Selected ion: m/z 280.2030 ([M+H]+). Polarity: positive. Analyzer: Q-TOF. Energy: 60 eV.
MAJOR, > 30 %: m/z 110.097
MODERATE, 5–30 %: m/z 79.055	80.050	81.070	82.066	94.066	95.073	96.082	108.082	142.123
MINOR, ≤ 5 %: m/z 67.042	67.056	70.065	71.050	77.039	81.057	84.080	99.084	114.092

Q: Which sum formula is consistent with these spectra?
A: C15H25N3O2
Q: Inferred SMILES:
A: C1CCC(c2noc(CN3CCCC(COC)C3)n2)C1
